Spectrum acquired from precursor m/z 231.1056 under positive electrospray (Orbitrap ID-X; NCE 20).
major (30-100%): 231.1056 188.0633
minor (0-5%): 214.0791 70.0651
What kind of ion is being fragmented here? [M+H]+. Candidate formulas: C11H16ClFN2 (-1.2 ppm), C9H12F2N4O (+1.8 ppm), C11H18O3S (+2.9 ppm), C6H13F3N4O2 (-3.2 ppm). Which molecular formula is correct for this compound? C9H12F2N4O. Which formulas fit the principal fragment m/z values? 188.0633 C7H8F2N3O+. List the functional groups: secondary amine; piperazine; pyrimidine. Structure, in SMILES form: O=c1cc(C(F)F)[nH]c(N2CCNCC2)n1.
